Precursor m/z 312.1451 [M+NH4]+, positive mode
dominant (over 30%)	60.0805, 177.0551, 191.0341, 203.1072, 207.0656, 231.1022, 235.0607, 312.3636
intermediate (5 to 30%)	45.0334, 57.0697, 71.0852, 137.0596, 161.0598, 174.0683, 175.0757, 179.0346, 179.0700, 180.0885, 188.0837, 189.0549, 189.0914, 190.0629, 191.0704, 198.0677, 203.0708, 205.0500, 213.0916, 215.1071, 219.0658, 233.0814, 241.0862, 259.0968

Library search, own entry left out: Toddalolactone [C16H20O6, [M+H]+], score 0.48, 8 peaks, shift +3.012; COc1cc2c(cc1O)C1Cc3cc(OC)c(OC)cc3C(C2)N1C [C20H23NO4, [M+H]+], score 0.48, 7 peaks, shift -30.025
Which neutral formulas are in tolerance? C12H19FO7 (-0.7 ppm), C8H15F5N4O2 (-0.8 ppm), C9H19F4N2O2P (-2.6 ppm), C15H18O6 (+3.2 ppm); 18 CHNOPSFCl formulas within 5 ppm
What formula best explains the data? C15H18O6
What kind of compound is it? Phenylpropanoids and polyketides / Isocoumarins and derivatives
What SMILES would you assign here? COc1cc(O)c2c(=O)oc(CC(O)CC(C)O)cc2c1
State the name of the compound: 3-(2,4-dihydroxypentyl)-8-hydroxy-6-methoxyisochromen-1-one
Which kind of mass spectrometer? Orbitrap ID-X
CE: 45% (normalized)
